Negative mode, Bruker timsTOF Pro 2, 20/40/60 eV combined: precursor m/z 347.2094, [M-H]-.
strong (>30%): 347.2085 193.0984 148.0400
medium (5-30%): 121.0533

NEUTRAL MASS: 348.2161
FORMULA: C18H28N4O3
FRAGMENTS: 193.0984 C10H13N2O2-; 148.0400 C8H6NO2-
SMILES: COc1ccc(C)cc1NC(=O)CNC(=O)CN1CC(C)C(CN)C1
